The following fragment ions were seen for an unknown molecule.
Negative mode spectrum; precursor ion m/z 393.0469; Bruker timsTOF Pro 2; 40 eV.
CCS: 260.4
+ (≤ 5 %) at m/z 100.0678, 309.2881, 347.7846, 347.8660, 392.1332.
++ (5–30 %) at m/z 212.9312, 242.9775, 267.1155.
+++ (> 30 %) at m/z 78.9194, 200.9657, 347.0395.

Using [M+HCOO]-, the arithmetic 393.0469 - 44.9982 gives 348.0487 Da for M.
Allowing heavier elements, C16H17BrN2O2 fits at +3.9 ppm (RDBE 9).
Can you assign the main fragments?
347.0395 C16H16BrN2O2-, loss of formic acid from the adduct (CH2O2)
267.1155 C16H15N2O2-, loss of CH3BrO2
242.9775 C8H8BrN2O2-, loss of C9H10O2
212.9312 C6H2BrN2O2-, loss of C11H16O2
200.9657 C6H6BrN2O-, loss of C11H12O3
78.9194 Br-, loss of C17H18N2O4; bromide
We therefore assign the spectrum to Cn1cc(NC(=O)CCCc2ccccc2)cc(Br)c1=O, a compound of formula C16H17BrN2O2.
